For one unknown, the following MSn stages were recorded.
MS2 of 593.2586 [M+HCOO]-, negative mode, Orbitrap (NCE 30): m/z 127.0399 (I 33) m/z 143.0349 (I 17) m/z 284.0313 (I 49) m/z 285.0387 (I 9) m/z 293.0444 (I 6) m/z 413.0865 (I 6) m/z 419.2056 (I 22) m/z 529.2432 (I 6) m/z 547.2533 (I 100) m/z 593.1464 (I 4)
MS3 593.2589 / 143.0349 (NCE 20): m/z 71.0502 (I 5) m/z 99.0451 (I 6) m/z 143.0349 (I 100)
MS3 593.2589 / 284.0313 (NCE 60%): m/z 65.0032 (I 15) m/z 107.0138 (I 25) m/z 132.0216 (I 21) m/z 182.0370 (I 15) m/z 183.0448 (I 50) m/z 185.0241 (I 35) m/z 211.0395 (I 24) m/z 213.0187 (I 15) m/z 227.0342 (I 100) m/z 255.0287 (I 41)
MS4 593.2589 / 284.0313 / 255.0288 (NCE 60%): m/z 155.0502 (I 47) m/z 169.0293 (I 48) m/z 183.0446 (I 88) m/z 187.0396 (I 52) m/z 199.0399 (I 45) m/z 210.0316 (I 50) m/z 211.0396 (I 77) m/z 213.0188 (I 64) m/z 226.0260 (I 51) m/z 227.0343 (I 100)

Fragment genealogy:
C30H41O12-, minus C24H34O8 gives C6H7O4-
formula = C29H40O10
class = Steroids and steroid derivatives / Steroid lactones
smiles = CC1CC(O)C2(O)OC3CC4(C=O)C(CCC5C4CCC4(C)C(O)(C6=CC(=O)OC6)CCC54O)CC3OC2O1
